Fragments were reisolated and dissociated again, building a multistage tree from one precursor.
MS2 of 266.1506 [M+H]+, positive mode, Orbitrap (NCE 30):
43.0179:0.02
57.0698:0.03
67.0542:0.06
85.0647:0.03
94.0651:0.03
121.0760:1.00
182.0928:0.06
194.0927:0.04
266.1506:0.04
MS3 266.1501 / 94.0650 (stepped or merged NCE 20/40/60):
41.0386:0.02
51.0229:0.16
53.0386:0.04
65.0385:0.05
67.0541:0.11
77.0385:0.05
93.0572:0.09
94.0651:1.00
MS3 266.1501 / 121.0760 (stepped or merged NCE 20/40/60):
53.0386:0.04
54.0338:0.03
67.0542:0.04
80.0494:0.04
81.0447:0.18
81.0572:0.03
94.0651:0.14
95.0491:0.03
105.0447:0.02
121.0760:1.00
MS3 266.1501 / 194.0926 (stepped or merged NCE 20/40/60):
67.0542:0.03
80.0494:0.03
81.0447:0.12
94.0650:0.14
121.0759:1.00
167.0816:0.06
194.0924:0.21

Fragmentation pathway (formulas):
C13H20N3O3+, minus C7H12N2O3 gives C6H8N+
C13H20N3O3+, minus C6H11NO3 gives C7H9N2+
C13H20N3O3+, minus C4H8O gives C9H12N3O2+
Question: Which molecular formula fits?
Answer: C13H19N3O3
Question: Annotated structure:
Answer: O=C(NOC1CCOCC1)C1CCCc2ccnn21
